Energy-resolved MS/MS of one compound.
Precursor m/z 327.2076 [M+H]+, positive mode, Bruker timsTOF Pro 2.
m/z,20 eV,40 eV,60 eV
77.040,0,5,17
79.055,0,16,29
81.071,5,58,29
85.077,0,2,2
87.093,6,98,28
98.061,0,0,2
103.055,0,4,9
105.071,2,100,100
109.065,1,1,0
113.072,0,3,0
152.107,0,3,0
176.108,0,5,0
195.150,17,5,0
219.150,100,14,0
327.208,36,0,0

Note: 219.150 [C13H19N2O+] is the top peak at low CE, replaced by 105.071 [C8H9+] once the energy is high.
Formula	C20H26N2O2
Smiles	Cc1ccc(CC(=O)N2CCN(C(=O)C3CC=CCC3)CC2)cc1
